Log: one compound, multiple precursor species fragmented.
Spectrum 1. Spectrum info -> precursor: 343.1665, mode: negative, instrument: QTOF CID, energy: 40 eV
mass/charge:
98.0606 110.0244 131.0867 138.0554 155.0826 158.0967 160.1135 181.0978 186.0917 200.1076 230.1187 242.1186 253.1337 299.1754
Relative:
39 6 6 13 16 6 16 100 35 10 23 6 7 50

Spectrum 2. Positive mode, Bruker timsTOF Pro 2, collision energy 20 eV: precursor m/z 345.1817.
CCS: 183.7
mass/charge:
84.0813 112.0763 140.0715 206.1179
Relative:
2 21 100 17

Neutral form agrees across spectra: 344.1738 from 343.1665 as [M-H]-, 344.1744 from 345.1817 as [M+H]+.
- Chemical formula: C19H24N2O4
- Propose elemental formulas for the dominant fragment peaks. from the [M+H]+ precursor, 206.1179 C12H16NO2+; 140.0715 C7H10NO2+; 112.0763 C6H10NO+
- Elucidated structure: O=C(O)c1ccccc1C1CCN(C(=O)CN2CCCCC2=O)CC1
